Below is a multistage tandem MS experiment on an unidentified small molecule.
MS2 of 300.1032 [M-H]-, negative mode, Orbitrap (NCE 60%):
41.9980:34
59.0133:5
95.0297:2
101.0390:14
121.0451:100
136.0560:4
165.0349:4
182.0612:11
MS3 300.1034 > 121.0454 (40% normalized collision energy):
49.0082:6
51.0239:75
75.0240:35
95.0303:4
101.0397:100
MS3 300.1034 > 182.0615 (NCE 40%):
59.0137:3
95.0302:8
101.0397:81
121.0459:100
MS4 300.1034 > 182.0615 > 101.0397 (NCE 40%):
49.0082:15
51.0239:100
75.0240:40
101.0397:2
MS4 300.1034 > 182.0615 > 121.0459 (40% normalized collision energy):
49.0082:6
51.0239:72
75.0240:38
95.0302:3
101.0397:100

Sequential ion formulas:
C17H15FNO3- -(C9H9NO3)-> C8H6F-
- Which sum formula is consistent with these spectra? C17H16FNO3
- Give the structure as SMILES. c1cc(F)cc(C(CC(=O)O)NC(=O)Cc2ccccc2)c1
